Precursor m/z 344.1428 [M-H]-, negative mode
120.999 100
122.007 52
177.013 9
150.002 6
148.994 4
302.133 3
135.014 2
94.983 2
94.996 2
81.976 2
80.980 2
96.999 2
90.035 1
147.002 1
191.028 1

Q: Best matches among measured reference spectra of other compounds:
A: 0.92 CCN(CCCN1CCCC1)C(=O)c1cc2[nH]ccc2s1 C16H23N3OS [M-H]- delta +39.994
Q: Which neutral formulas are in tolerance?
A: C18H23N3O2S (-3.0 ppm), C11H28N3O5PS (+3.9 ppm), C26H19N (-4.8 ppm), C15H24ClF4NO (+5.3 ppm), C10H24FN5O5S (+5.4 ppm); 58 CHNOPSFCl formulas within 10 ppm
Q: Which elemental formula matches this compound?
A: C18H23N3O2S
Q: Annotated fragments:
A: 177.013 C8H5N2OS-, 150.002 C7H4NOS-, 148.994 C7H3NOS-, 122.007 C6H4NS-, 120.999 C6H3NS-
Q: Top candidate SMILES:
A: CC(=O)N1CCN(C(=O)c2cc3[nH]ccc3s2)CC12CCCCC2
Q: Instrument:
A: Bruker timsTOF Pro 2
Q: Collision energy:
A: 60 eV
Q: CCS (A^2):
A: 185.6
